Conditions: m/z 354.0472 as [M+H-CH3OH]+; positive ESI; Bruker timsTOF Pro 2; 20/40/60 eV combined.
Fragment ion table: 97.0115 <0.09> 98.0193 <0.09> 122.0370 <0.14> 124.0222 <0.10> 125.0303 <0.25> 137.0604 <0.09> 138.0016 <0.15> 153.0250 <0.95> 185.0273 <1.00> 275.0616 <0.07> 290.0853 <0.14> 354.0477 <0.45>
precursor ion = C15H16NO5S2+
fragments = 185.0273 C8H9O3S+; 153.0250 C7H7NOS+; 138.0016 C6H4NOS+; 137.0604 C8H9O2+; 125.0303 C6H7NS+; 124.0222 C6H6NS+; 122.0370 C7H6O2+
formula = C16H19NO6S2
rdbe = 8
groups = ester; methoxy; aniline nitrogen; sulfonamide; benzene ring; thiophene
smiles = COC(=O)c1c(NS(=O)(=O)c2cc(OC)cc(OC)c2)sc(C)c1C
